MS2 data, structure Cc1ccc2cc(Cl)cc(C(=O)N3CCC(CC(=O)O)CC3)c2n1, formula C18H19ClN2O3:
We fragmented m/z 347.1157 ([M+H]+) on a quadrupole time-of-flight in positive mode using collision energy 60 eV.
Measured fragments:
strong (>30%): 204.0221 176.0269 149.0161 141.0579 140.0502
weak (<5%): 114.0467
CCS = 181.2
